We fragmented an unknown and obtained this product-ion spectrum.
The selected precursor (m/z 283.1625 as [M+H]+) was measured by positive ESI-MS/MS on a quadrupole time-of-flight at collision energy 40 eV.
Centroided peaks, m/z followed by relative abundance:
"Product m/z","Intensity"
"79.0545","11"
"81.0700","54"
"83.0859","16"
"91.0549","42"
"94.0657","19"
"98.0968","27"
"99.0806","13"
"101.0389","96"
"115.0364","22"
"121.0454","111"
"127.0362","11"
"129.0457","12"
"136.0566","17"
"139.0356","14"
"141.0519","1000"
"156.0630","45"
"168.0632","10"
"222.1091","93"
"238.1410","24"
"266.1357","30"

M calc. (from [M+H]+): 283.1625 - 1.0073 = 282.1552 Da
18 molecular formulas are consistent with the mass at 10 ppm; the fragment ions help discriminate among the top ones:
C10H18N8O2 -0.2 ppm, 92%
C10H26N4OS2 +1.5 ppm, 77%
C15H20F2N2O +3.0 ppm, 99%
C9H22N4O6 +4.6 ppm, 77%
C11H27N2O2PS +7.6 ppm, 81%
The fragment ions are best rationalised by C15H20F2N2O (delta +3.0 ppm, RDBE 6).
Product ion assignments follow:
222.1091 C13H14F2N+, loss of C2H7NO
156.0630 C8H8F2N+, loss of C7H13NO
141.0519 C8H7F2+, loss of C7H14N2O
121.0454 C8H6F+, loss of C7H15FN2O
101.0389 C8H5+, loss of C7H16F2N2O
81.0700 C6H9+, loss of C9H12F2N2O
Interpreted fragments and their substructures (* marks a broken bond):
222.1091 *CCCCC(*)NCCc1ccc(F)c(F)c1
156.0630 *NCCc1ccc(F)c(F)c1
141.0519 *CCc1ccc(F)c(F)c1
81.0700 *C1CCCCC1*
Assigned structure NC(=O)C1CCCCC1NCCc1ccc(F)c(F)c1; molecular formula C15H20F2N2O.
